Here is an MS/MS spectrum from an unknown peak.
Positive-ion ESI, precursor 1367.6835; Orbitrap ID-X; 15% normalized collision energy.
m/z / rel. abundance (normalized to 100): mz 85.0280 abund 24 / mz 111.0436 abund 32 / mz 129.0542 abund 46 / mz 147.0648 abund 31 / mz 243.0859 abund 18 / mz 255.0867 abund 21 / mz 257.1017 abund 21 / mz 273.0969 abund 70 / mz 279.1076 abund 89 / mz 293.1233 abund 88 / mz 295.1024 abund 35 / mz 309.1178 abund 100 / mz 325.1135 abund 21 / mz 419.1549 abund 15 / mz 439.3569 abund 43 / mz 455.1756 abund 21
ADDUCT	[M+H]+
NEUTRAL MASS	1366.6769
FRAGMENTS	309.1178 C12H21O9+; 293.1233 C12H21O8+; 279.1076 C11H19O8+
FORMULA	C65H106O30
CLASS	Prenol lipids
SMILES	CC1OC(OC2C(CO)OC(OCC3OC(OC(=O)C45CCC(C)(C)CC4C4=CCC6C7(C)CCC(OC8OCC(OC9OC(CO)C(O)C(O)C9O)C(O)C8OC8OC(C)C(O)C(O)C8O)C(C)(C)C7CCC6(C)C4(C)CC5)C(O)C(O)C3O)C(O)C2O)C(O)C(O)C1O
NAME	Hederacolchiside E
